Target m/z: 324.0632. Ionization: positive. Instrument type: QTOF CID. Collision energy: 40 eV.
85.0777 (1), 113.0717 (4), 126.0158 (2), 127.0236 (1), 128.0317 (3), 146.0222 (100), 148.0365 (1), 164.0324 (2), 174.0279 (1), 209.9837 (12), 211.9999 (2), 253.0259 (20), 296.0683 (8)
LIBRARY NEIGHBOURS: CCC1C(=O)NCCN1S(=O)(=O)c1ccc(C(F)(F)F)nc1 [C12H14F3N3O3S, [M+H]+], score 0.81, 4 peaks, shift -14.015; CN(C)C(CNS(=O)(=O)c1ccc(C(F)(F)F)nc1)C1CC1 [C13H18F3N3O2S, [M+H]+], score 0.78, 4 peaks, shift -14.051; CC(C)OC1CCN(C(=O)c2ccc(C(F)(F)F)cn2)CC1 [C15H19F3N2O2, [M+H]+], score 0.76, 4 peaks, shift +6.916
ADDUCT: [M+H]+
NEUTRAL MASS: 323.0551
CANDIDATE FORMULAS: C11H12F3N3O3S (+2.4 ppm), C8H10F5N3O5 (+5.8 ppm), C11H15ClF5NS (+7.8 ppm), C10H10N7O4P (+8.5 ppm); 81 CHNOPSFCl formulas within 10 ppm
FORMULA: C11H12F3N3O3S
FRAGMENTS: 253.0259 C8H8F3N2O2S+; 209.9837 C6H3F3NO2S+; 146.0222 C6H3F3N+
SMILES: CC1C(=O)NCCN1S(=O)(=O)c1ccc(C(F)(F)F)nc1
